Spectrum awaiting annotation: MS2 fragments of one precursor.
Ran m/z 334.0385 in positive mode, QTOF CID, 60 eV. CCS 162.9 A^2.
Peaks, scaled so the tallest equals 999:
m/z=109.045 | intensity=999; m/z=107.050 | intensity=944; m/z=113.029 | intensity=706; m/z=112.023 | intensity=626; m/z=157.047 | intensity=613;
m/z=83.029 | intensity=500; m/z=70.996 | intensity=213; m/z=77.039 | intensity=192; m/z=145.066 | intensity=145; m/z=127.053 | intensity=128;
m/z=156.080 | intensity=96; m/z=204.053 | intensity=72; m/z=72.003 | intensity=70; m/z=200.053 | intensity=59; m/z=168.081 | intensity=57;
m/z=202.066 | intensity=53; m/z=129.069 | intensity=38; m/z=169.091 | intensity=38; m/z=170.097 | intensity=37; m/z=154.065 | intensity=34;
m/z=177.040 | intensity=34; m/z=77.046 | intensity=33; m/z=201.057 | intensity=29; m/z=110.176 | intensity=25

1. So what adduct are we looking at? [M+H]+
2. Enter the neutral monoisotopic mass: 333.0305
3. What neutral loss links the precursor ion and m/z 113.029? C8H7F2O3S
4. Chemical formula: C13H13F2NO3S2
5. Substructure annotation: sulfone; benzene ring; thiazole
6. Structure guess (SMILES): Cc1nc(CS(=O)(=O)Cc2cccc(OC(F)F)c2)cs1
